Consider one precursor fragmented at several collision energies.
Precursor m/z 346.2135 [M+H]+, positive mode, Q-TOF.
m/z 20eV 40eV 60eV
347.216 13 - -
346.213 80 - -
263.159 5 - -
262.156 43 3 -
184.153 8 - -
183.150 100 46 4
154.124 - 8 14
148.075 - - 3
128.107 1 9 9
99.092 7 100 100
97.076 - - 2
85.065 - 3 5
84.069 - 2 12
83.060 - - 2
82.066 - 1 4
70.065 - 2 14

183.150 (C10H19N2O+) dominates at low energy and 99.092 (C5H11N2+) at high energy.
What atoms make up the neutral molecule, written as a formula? C19H27N3O3. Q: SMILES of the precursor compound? CCCCC(=O)N1CCN(CC(=O)N2CCOc3ccccc32)CC1.
